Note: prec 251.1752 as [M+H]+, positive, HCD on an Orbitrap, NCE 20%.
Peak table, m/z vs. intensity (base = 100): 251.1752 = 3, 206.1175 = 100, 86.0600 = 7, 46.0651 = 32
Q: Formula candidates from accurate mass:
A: C14H22N2O2 (-0.8 ppm), C9H23ClN6 (+2.6 ppm), C7H22N8S (-3.6 ppm)
Q: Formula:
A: C14H22N2O2
Q: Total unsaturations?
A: 5
Q: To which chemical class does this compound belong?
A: Phenoxy compounds
Q: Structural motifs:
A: tertiary amine; carbamate; benzene ring
Q: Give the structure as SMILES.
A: CN(CC)C(=O)Oc1cccc(C(C)N(C)C)c1
Q: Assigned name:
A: rivastigmine
